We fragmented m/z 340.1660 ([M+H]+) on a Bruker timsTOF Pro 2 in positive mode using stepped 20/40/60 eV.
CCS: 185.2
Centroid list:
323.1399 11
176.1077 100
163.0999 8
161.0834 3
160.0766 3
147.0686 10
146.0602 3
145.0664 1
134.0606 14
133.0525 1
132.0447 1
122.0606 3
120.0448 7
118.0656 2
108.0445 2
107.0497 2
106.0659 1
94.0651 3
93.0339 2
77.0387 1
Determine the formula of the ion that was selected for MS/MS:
C19H22N3O3+
Key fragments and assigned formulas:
323.1399 C19H19N2O3+, 176.1077 C11H14NO+, 163.0999 C10H13NO+, 147.0686 C9H9NO+, 134.0606 C8H8NO+
Which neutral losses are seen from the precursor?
H3N (ammonia) to 323.1399
Provide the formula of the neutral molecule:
C19H21N3O3
Substructure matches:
amide, aniline nitrogen, benzene ring
SMILES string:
CCC1CN(CC(=O)Nc2ccccc2C(N)=O)c2ccccc2O1
What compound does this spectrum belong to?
2-[2-(2-ethyl-3,4-dihydro-2H-1,4-benzoxazin-4-yl)acetamido]benzamide
